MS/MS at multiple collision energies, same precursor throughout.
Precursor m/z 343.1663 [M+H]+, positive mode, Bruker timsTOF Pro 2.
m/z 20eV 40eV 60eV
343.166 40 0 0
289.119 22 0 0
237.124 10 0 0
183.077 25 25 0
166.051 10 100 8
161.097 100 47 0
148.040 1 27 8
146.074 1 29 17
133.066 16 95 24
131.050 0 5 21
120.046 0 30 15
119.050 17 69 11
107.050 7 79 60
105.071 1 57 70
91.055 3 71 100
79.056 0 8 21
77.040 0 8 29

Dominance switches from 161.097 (C11H13O+) to 91.055 (C7H7+) across the collision energy range.
FORMULA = C19H22N2O4
SMILES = O=C(NCc1ccccc1OC1CCC1)c1ncoc1C1CCCO1
NAME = N-[(2-cyclobutoxyphenyl)methyl]-5-(oxolan-2-yl)-1,3-oxazole-4-carboxamide
